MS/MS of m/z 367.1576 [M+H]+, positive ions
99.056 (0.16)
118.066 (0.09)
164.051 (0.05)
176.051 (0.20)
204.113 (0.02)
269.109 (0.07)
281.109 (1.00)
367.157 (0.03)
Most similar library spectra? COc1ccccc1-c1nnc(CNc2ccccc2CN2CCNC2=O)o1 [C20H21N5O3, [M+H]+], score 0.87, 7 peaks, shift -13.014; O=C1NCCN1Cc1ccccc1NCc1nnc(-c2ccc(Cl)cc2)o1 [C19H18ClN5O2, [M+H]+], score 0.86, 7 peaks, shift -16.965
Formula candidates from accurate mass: C18H24FN2O3P (-1.5 ppm), C20H19FN4O2 (+3.1 ppm), C16H24F2O7 (+3.6 ppm), C17H23FN4O2S (-6.1 ppm), C11H23ClN8O4 (-7.5 ppm); 86 CHNOPSFCl formulas within 10 ppm
What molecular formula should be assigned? C20H19FN4O2
Translate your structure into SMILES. O=C1NCCN1Cc1ccccc1NCc1ncc(-c2cccc(F)c2)o1
Instrument: Bruker timsTOF Pro 2
Collision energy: 20 eV
CCS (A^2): 188.2
